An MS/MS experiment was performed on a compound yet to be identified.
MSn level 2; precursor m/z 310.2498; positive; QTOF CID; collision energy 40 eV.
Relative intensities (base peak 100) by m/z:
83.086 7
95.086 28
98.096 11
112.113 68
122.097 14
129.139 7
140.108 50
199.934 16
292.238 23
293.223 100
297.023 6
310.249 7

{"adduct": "[M+H]+", "precursor_ion": "C17H32N3O2+", "fragments": "293.223 C17H29N2O2+; 140.108 C8H14NO+; 112.113 C7H14N+", "neutral_losses": "H3N (ammonia) to 293.223", "formula": "C17H31N3O2", "smiles": "CC(=O)N1CCC(CCC(=O)N2CCCC(C)C2CN)CC1", "name": "3-(1-acetylpiperidin-4-yl)-1-[2-(aminomethyl)-3-methylpiperidin-1-yl]propan-1-one"}
